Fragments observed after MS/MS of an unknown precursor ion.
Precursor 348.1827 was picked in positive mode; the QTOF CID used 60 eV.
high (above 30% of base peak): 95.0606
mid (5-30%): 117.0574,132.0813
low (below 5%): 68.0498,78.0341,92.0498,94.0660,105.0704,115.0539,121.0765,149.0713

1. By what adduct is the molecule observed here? [M+H]+
2. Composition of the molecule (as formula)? C20H21N5O
3. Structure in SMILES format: CN(Cc1cnn(C)c1)c1ncccc1C(=O)N1CCc2ccccc21
